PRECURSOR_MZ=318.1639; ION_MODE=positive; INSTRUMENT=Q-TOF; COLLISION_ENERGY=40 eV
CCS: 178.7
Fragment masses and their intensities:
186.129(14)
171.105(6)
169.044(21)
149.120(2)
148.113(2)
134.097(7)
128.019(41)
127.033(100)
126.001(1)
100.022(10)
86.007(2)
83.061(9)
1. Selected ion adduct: [M+H]+
2. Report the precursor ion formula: C17H24N3OS+
3. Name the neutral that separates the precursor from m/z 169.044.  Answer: C10H15N
4. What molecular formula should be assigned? C17H23N3OS
5. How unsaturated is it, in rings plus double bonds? 8
6. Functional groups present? amide, aniline nitrogen, benzene ring, thiazole
7. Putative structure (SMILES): CCN(Cc1csc(N(C)C(C)=O)n1)c1cc(C)cc(C)c1
